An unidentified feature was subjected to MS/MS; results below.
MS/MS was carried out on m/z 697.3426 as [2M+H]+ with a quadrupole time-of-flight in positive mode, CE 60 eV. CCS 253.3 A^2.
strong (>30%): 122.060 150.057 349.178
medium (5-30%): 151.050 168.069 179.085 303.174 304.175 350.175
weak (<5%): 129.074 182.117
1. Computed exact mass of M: 348.1685
2. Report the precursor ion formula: C36H49N4O10+
3. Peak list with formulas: 349.178 C18H25N2O5+, 168.069 C11H8N2+, 151.050 C7H7N2O2+, 150.057 C8H8NO2+, 122.060 C7H8NO+
4. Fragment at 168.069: C11H8N2+
5. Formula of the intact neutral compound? C18H24N2O5
6. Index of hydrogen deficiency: 8
7. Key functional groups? carboxylic acid, amide, pyridine, piperidine
8. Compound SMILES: C1(C2CCC(C(=O)O)O2)CCN(C(=O)c2ncccc2OCC)CC1
